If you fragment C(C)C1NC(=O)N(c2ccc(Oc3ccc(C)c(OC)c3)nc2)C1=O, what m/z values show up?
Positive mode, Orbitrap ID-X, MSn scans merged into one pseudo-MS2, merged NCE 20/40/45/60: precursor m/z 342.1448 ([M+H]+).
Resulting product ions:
strong (>30%): 257.092 342.145
medium (5-30%): 65.039 78.046 79.054 91.054 95.049 107.049 122.073 225.066 242.069 271.144
